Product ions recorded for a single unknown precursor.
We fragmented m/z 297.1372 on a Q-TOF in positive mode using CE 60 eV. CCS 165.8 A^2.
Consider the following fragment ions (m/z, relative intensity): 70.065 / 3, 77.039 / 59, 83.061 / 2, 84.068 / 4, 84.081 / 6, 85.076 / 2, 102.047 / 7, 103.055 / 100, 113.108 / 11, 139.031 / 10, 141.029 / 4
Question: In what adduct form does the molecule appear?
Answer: [M+H]+
Question: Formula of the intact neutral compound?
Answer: C15H21ClN2O2
Question: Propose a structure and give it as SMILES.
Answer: CC(C(=O)O)N1CCN(C(C)c2ccccc2Cl)CC1
